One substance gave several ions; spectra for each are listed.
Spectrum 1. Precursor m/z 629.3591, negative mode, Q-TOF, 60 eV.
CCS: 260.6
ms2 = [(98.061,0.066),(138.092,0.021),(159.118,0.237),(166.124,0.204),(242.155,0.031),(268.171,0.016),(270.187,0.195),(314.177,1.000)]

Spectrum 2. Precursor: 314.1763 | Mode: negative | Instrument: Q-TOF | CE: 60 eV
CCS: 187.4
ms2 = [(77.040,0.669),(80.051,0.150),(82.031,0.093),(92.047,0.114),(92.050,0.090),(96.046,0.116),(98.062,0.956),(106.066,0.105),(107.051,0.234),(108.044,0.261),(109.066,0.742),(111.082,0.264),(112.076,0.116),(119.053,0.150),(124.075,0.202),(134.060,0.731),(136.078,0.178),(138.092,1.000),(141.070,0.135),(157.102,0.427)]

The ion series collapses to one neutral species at 315.1832 from 629.3591 as [2M-H]-, 315.1836 from 314.1763 as [M-H]-.
Question: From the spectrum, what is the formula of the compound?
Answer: C19H25NO3
Question: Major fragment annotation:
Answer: from the [M-H]- precursor, 138.092 C8H12NO-; 134.060 C8H8NO-; 109.066 C7H9O-; 98.062 C5H8NO-; 77.040 C6H5-
Question: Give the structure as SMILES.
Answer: C1CCC1C(=O)N1CCC(C(CC(=O)O)c2ccccc2)CC1
